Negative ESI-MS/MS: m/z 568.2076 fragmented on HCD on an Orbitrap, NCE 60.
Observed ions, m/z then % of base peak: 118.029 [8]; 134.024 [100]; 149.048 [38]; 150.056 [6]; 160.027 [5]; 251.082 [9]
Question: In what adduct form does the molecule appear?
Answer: [M+HCOO]-
Question: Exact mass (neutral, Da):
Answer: 523.2107
Question: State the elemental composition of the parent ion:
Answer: C32H30N3O7-
Question: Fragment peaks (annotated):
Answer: 251.082 C15H11N2O2-, 150.056 C8H8NO2-, 149.048 C8H7NO2-, 134.024 C7H4NO2-, 118.029 C7H4NO-
Question: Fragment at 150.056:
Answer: C8H8NO2-
Question: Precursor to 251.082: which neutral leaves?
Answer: C17H19NO5
Question: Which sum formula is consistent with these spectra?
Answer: C31H29N3O5
Question: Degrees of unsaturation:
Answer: 19
Question: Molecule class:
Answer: Diazanaphthalenes / Benzodiazines
Question: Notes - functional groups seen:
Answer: amide; lactam; phenol; methoxy; aniline nitrogen; benzene ring
Question: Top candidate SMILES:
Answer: COc1ccc(C2Nc3cccc(O)c3C(=O)N2Cc2ccccc2)cc1COc1ccc(NC(C)=O)cc1
